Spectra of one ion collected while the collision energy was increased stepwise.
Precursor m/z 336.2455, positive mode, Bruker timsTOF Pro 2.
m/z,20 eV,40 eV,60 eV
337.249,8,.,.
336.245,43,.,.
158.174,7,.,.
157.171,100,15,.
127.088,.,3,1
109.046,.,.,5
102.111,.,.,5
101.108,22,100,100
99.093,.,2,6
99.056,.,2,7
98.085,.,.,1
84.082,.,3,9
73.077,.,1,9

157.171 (C9H21N2+) dominates at low energy and 101.108 (C5H13N2+) at high energy.
ADDUCT	[M+H]+
FRAGMENTS	157.171 C9H21N2+; 101.108 C5H13N2+
FORMULA	C19H30FN3O
SMILES	CC(Cc1ccc(F)cc1)NC(=O)N1CCCN(C(C)(C)C)CC1
NAME	4-tert-butyl-N-[1-(4-fluorophenyl)propan-2-yl]-1,4-diazepane-1-carboxamide
